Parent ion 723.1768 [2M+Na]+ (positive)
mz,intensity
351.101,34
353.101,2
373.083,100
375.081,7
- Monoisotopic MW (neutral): 350.0936
- Give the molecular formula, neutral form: C16H18N2O5S
- MS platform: Bruker timsTOF Pro 2
- Energy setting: 20 eV
- CCS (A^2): 251.6
